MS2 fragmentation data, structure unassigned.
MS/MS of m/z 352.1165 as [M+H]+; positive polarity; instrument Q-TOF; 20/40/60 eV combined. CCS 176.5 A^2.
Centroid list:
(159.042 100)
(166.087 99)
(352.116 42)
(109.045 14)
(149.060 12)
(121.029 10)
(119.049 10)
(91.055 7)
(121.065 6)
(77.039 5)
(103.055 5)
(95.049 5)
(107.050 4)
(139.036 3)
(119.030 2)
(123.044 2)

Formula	C18H16F3NO3
Smiles	O=C(Cc1cccc(C(F)(F)F)c1)NCC1COc2ccccc2O1
